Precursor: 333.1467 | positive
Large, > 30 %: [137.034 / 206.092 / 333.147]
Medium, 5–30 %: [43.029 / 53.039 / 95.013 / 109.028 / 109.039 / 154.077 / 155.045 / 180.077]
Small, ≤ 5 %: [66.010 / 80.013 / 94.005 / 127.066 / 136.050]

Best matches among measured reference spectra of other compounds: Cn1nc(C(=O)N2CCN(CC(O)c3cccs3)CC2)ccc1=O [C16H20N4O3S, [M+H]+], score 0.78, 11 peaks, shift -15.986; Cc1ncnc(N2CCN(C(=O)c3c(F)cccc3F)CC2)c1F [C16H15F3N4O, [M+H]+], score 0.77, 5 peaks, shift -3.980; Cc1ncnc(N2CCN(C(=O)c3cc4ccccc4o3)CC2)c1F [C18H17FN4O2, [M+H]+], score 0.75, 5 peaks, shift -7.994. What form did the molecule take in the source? [M+H]+. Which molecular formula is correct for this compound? C15H17FN6O2. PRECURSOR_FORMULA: C15H18FN6O2+. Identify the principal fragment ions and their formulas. 206.092 C10H12N3O2+, 180.077 C8H10N3O2+, 154.077 C7H9FN3+, 137.034 C6H5N2O2+, 109.039 C5H5N2O+, 66.010 C4H2O+, 53.039 C4H5+. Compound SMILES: n1c(C(=O)N2CCN(c3ncnc(C)c3F)CC2)ccc(=O)n1C. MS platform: Orbitrap ID-X, MSn scans merged into one pseudo-MS2. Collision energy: stepped or merged NCE 20/40/45/60.
